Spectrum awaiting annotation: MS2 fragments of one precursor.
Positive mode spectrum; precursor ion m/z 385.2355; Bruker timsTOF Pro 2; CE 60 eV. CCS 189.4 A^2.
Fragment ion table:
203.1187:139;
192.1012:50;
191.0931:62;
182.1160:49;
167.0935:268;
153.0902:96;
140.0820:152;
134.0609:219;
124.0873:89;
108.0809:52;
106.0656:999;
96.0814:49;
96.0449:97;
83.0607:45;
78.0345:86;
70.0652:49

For [M+H]+ the neutral molecule weighs 385.2355 - 1.0073 = 384.2282.
Neutral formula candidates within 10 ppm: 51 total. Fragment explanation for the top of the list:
C17H29FN6O3 -0.8 ppm, 100%
C18H33N4O3P -2.1 ppm, 100%
C20H28N6O2 +2.2 ppm, 100%
C17H32N6O2S -6.6 ppm, 100%
Equal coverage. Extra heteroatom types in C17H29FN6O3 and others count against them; C20H28N6O2 stands (+2.2 ppm, RDBE 10).
Fragment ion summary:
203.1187 C12H15N2O+, loss of C8H14N4O
167.0935 C7H11N4O+, loss of C13H18N2O
140.0820 C6H10N3O+, loss of C14H19N3O
134.0609 C8H8NO+, loss of C12H21N5O
106.0656 C7H8N+, loss of C13H21N5O2
Bond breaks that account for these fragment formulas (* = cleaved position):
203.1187 *C1CCN(C(=O)C(C)c2cccnc2)C1
140.0820 *c1cc(=O)[nH]c(N(C)C)n1
134.0609 *C(=O)C(C)c1cccnc1
106.0656 *C(C)c1cccnc1
Identified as CC(C(=O)N1CCC(N(C)Cc2cc(=O)[nH]c(N(C)C)n2)C1)c1cccnc1 (molecular formula C20H28N6O2).
